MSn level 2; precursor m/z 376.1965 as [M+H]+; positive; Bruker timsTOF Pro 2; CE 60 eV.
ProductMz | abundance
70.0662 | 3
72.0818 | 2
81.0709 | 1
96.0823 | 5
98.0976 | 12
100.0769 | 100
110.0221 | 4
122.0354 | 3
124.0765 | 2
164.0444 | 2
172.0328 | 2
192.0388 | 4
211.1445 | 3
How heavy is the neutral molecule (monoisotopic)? 375.1882
Calculated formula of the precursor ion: C16H25F3N5O2+
Which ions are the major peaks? 211.1445 C11H19N2O2+; 192.0388 C6H5F3N3O+; 100.0769 C5H10NO+; 98.0976 C6H12N+; 96.0823 C6H10N+; 70.0662 C4H8N+
Name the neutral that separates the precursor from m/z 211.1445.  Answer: C5H6F3N3
What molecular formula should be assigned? C16H24F3N5O2
Any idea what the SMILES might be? O=C(Nc1cnn(CC(F)(F)F)c1)N1CCCC(CN2CCOCC2)C1
